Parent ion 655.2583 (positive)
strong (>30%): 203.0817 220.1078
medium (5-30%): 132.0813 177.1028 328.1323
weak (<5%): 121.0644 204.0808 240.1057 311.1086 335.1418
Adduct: [2M+H]+
Formula: C14H21N3O4S
Precursor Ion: C28H43N6O8S2+
Groups: amide; imide; sulfone; aniline nitrogen; urea; benzene ring
Smiles: c1cc(NC(C)C(=O)NC(N)=O)ccc1CS(=O)(=O)C(C)C
Instrument: Bruker timsTOF Pro 2
Collision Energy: 20/40/60 eV combined
Ccs: 239.0
